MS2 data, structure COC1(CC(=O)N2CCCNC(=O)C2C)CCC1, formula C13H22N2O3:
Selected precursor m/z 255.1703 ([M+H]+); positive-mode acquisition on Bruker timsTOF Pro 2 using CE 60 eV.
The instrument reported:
productMz: 163.123 intensity: 3 | productMz: 127.087 intensity: 36 | productMz: 124.076 intensity: 17 | productMz: 123.092 intensity: 5 | productMz: 110.098 intensity: 5 | productMz: 110.060 intensity: 4 | productMz: 101.071 intensity: 3 | productMz: 96.080 intensity: 4 |
productMz: 96.044 intensity: 18 | productMz: 95.050 intensity: 100 | productMz: 94.065 intensity: 18 | productMz: 93.072 intensity: 3 | productMz: 85.067 intensity: 15 | productMz: 84.082 intensity: 34 | productMz: 84.045 intensity: 7 | productMz: 81.070 intensity: 4 |
productMz: 79.055 intensity: 10 | productMz: 77.040 intensity: 7 | productMz: 67.018 intensity: 16
Ion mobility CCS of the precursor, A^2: 153.7
